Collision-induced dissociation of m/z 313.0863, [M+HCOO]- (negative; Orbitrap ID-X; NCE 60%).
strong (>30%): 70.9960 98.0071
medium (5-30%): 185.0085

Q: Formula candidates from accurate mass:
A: C12H16N2O3S (-0.2 ppm), C20H12O (-2.7 ppm), C13H9FN6 (+3.1 ppm); 13 CHNOPSFCl formulas within 5 ppm
Q: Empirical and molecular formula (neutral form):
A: C12H16N2O3S
Q: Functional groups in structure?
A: carboxylic acid, amide, piperidine, thiazole
Q: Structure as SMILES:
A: Cc1ncsc1C(=O)N1CCC(CC(=O)O)CC1
